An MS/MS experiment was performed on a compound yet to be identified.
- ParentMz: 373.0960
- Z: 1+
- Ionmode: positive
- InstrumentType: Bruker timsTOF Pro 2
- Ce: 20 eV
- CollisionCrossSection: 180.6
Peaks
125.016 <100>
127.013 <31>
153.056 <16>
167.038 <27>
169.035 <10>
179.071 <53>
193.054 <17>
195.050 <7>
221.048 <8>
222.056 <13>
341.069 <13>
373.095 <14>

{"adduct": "[M+H]+", "neutral_mass": "372.0877", "precursor_ion": "C19H18ClN2O4+", "fragments": "179.071 C10H11O3+; 167.038 C8H8ClN2+; 125.016 C7H6Cl+", "diagnostic_ions": "125.016 = chlorobenzyl", "formula": "C19H17ClN2O4", "rdbe": "12", "groups": "ester; methoxy; benzene ring; aryl chloride", "smiles": "COC(=O)c1ccc(OC(C)c2nc(Cc3ccc(Cl)cc3)no2)cc1"}
